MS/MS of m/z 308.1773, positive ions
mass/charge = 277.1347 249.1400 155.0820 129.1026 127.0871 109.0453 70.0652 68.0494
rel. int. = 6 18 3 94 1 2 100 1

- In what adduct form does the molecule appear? [M+H]+
- Give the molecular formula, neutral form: C16H22FN3O2
- Formula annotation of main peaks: 277.1347 C15H18FN2O2+; 249.1400 C14H18FN2O+; 155.0820 C7H11N2O2+; 129.1026 C6H13N2O+; 70.0652 C4H8N+
- Which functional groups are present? amide; urea; benzene ring; pyrrolidine; aryl fluoride
- Suggested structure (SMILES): CNC(=O)C1CCCN1C(=O)NCCCc1cccc(F)c1
- Instrument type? Bruker timsTOF Pro 2
- Collision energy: 20/40/60 eV combined
- Collision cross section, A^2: 165.1
